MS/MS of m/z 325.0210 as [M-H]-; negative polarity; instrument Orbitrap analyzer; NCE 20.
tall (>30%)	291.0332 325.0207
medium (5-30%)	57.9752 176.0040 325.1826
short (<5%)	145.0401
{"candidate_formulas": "C11H16Cl2F4S (-1.0 ppm), C8H11ClF4N2O5 (-3.0 ppm), C15H10N4OS2 (-4.1 ppm); 56 CHNOPSFCl formulas within 5 ppm", "formula": "C15H10N4OS2", "groups": "thioether; benzene ring; pyrimidine", "smiles": "O=c1nc(SCc2cccc3nsnc23)[nH]c2ccccc12"}
